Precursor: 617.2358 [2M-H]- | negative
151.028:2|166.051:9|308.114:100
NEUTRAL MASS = 309.1212
FORMULA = C15H19NO6
FRAGMENTS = 308.114 C15H18NO6-, 166.051 C8H8NO3-
GROUPS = carboxylic acid, amide, phenol, methoxy, benzene ring
SMILES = C1(CNC(=O)c2cc(OC)ccc2O)(C(=O)O)CCOCC1
INSTRUMENT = Bruker timsTOF Pro 2
COLLISION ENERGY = 40 eV
CCS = 236.9
